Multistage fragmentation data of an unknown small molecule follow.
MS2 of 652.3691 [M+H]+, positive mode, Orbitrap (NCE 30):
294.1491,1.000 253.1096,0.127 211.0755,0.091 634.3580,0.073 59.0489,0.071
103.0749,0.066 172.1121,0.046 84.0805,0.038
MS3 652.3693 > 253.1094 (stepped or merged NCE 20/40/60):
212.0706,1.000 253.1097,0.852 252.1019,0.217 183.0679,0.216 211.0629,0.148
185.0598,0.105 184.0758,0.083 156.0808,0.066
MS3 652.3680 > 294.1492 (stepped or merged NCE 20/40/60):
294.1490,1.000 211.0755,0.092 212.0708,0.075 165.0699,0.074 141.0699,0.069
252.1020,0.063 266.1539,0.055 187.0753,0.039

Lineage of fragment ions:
C34H54NO11+ -(C18H39O9)-> C16H15NO2+
C34H54NO11+ -(C15H34O9)-> C19H20NO2+
Formula: C34H53NO11
Class: Benzenoids / Phenanthrenes and derivatives
Smiles: C=CCN1CCC23c4c5ccc(O)c4OC2C(OCCOCCOCCOCCOCCOCCOCCOC)CCC3(O)C1C5
Name: Naloxegol
